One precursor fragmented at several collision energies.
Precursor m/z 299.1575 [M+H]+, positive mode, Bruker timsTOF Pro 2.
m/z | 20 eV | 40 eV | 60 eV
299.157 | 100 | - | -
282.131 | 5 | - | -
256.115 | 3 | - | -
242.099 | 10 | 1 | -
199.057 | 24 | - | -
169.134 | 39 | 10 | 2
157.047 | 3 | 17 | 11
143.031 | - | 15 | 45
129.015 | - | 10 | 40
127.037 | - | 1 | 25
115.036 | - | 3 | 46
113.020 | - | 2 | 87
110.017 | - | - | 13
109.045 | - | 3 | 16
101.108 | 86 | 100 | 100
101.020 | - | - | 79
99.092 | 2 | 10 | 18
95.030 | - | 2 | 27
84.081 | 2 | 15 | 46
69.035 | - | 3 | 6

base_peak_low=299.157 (C15H21F2N2O2+); base_peak_high=101.108 (C5H13N2+)
Question: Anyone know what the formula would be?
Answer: C15H20F2N2O2
Question: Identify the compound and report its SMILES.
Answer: CC1CN(C(=O)CCCOc2ccc(F)cc2F)CCN1
Question: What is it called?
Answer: 4-(2,4-difluorophenoxy)-1-(3-methylpiperazin-1-yl)butan-1-one
